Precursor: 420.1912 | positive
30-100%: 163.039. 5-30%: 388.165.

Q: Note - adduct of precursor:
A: [M+H]+
Q: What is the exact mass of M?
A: 419.1845
Q: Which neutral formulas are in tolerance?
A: C14H31F2N5O3S2 (+0.7 ppm), C24H25N3O4 (-1.4 ppm), C16H27ClFN7O3 (-2.1 ppm), C18H30ClF4NO3 (-2.7 ppm), C15H32F2N3O4PS (+4.8 ppm); 61 CHNOPSFCl formulas within 5 ppm
Q: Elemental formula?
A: C24H25N3O4
Q: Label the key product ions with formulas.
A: 388.165 C23H22N3O3+; 163.039 C9H7O3+
Q: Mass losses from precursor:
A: CH4O (methanol) to 388.165
Q: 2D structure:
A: COC(=O)c1ccccc1C(=O)N1CCCC(Cc2nc(-c3ccccc3C)no2)C1
Q: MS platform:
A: Orbitrap ID-X
Q: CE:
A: 30% (normalized)
